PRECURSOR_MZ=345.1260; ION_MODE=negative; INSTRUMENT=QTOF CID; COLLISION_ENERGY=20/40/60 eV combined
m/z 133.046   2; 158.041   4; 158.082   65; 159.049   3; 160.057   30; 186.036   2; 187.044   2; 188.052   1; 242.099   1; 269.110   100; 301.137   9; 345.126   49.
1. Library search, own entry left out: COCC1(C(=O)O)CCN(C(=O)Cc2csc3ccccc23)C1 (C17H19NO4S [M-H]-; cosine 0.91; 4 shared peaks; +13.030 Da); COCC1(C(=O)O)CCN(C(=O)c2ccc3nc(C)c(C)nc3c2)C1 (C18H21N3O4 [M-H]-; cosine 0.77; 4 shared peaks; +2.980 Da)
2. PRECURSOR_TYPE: [M-H]-
3. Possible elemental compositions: C18H19FN2O4 (+1.1 ppm), C18H22ClF3O (+6.2 ppm), C17H22F3O2P (+6.7 ppm), C11H24F2N4O2S2 (+6.9 ppm), C11H22N8OS2 (-7.3 ppm); 78 CHNOPSFCl formulas within 10 ppm
4. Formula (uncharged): C18H19FN2O4
5. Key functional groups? carboxylic acid; amide; methoxy; benzene ring; pyrrolidine; aryl fluoride
6. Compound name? 1-[4-(4-fluorophenyl)-1H-pyrrole-3-carbonyl]-3-(methoxymethyl)pyrrolidine-3-carboxylic acid
7. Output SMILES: Fc1ccc(-c2c[nH]cc2C(=O)N2CCC(COC)(C(=O)O)C2)cc1
